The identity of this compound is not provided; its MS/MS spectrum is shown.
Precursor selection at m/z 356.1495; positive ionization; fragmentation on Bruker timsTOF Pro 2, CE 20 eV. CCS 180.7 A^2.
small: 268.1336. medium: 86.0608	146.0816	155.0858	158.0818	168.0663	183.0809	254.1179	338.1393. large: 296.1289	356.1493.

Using [M+H]+, the arithmetic 356.1495 - 1.0073 gives 355.1422 Da for M.
Filtering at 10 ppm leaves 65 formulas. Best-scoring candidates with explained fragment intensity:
C11H23FN5O5P +0.4 ppm, 97%
C20H21NO5 +0.7 ppm, 97%
C10H19F2N7O5 +1.8 ppm, 97%
C14H22N5O4P +3.6 ppm, 97%
Candidate C20H21NO5 preferred (+0.7 ppm, RDBE 11); candidates such as C10H19F2N7O5 achieve the same coverage only with more heteroatom kinds.
With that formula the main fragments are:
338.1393 C20H20NO4+, loss of water (H2O)
296.1289 C18H18NO3+, loss of acetic acid (C2H4O2)
254.1179 C16H16NO2+, loss of C4H6O3
183.0809 C13H11O+, loss of C7H11NO4
168.0663 C8H10NO3+, loss of C12H12O2
158.0818 C7H12NO3+, loss of C13H10O2
155.0858 C12H11+, loss of C8H11NO5
Putative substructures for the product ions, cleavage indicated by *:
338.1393 *C(=O)CC1COCCN1C(=O)COc1ccccc1-c1ccccc1
296.1289 *C1COCCN1C(=O)COc1ccccc1-c1ccccc1
254.1179 *CCN(*)C(=O)COc1ccccc1-c1ccccc1
183.0809 *COc1ccccc1-c1ccccc1
Formula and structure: C20H21NO5; O=C(O)CC1COCCN1C(=O)COc1ccccc1-c1ccccc1
